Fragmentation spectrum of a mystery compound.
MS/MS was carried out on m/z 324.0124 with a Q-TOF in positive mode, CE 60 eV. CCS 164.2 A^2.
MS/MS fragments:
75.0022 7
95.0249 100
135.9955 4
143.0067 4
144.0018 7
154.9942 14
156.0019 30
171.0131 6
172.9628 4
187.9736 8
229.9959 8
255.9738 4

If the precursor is [M+H]+, then M = 324.0124 - 1.0073 = 323.0051 Da.
Formula: C12H7ClFN5OS, +2.3 ppm, RDBE 11 (one of 82 candidates at 10 ppm).
Identify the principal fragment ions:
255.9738 C9H4ClFN3OS+, loss of C3H4N2
229.9959 C8H6ClFN3S+, loss of C4H2N2O
95.0249 C4H3N2O+, loss of C8H5ClFN3S
Substructure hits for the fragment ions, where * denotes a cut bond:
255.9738 *C(=O)Nc1nnc(-c2c(F)cccc2Cl)s1
229.9959 *Nc1nnc(-c2c(F)cccc2Cl)s1
95.0249 *C(=O)c1cc[nH]n1
Note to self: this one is O=C(Nc1nnc(-c2c(F)cccc2Cl)s1)c1cc[nH]n1, C12H7ClFN5OS.
